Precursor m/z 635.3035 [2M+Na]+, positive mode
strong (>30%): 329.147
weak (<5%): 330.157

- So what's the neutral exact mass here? 306.1580
- State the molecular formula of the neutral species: C16H22N2O4
- Formula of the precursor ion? C32H44N4NaO8+
- MS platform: Bruker timsTOF Pro 2
- CE: 20 eV
